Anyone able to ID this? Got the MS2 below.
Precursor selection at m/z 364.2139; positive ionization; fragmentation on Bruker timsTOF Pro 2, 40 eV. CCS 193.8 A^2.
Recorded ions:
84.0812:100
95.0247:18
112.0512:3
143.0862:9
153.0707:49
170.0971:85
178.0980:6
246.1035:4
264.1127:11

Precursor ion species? [M+H]+. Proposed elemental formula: C21H25N5O. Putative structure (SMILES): NCC(NC(=O)c1ccn(C2CCCNC2)n1)c1ccc2ccccc2c1.
